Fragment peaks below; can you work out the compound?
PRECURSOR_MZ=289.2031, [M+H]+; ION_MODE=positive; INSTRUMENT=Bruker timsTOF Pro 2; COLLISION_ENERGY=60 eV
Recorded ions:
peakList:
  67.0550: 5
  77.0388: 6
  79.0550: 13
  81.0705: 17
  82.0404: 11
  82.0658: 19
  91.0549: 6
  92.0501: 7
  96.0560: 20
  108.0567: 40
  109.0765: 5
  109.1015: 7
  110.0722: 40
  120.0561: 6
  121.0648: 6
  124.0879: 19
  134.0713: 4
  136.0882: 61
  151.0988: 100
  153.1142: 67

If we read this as [M+H]+, the neutral should be 289.2031 - 1.0073 = 288.1958 Da.
9 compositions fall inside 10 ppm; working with C16H24N4O (+2.8 ppm; RDBE 7).
Explained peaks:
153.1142 C7H13N4+, loss of C9H12O
151.0988 C7H11N4+, loss of C9H14O
136.0882 C7H10N3+, loss of C9H15NO
124.0879 C6H10N3+, loss of C10H15NO
110.0722 C5H8N3+, loss of C11H17NO
108.0567 C5H6N3+, loss of C11H19NO
96.0560 C4H6N3+, loss of C12H19NO
82.0658 C5H8N+, loss of C11H17N3O
81.0705 C6H9+, loss of C10H16N4O
Everything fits 1-[(1R,7S)-bicyclo[5.1.0]octane-4-carbonyl]-4-(4H-1,2,4-triazol-3-yl)piperidine, C16H24N4O, SMILES O=C(C1CCC2CC2CC1)N1CCC(c2nnc[nH]2)CC1.
